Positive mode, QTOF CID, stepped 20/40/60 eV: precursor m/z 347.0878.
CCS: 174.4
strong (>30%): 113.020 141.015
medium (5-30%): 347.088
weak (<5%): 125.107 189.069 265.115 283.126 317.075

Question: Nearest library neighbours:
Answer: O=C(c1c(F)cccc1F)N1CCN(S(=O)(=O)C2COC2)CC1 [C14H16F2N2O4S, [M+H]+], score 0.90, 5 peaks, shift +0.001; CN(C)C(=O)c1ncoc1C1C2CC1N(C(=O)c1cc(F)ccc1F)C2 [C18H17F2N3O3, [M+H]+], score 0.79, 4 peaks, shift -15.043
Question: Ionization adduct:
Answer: [M+H]+
Question: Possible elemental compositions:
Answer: C14H22ClF3S2 (+0.5 ppm), C14H16F2N2O4S (+1.8 ppm), C14H17ClF2N4S (-7.3 ppm), C11H16FN6O2PS (+8.1 ppm); 111 CHNOPSFCl formulas within 10 ppm
Question: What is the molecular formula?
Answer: C14H16F2N2O4S
Question: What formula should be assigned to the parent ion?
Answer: C14H17F2N2O4S+
Question: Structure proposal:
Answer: O=C(c1ccc(F)c(F)c1)N1CCN(S(=O)(=O)C2COC2)CC1
